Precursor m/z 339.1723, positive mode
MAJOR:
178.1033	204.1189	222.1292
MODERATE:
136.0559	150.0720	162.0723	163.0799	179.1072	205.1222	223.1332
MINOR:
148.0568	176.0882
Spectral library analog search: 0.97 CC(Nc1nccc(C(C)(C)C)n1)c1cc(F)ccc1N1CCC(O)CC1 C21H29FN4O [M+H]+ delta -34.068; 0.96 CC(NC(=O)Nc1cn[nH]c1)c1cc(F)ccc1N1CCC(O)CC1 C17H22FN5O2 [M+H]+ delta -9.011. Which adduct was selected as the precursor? [M+H]+. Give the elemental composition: C17H23FN2O4. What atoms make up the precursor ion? C17H24FN2O4+. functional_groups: carboxylic acid; amide; alcohol; aniline nitrogen; benzene ring; piperidine; aryl fluoride. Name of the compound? 2-({1-[5-fluoro-2-(4-hydroxypiperidin-1-yl)phenyl]ethyl}carbamoyl)-2-methylacetic acid. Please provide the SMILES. CC(C(=O)O)C(=O)NC(C)c1cc(F)ccc1N1CCC(O)CC1. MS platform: Bruker timsTOF Pro 2. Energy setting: 40 eV. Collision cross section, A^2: 177.7.
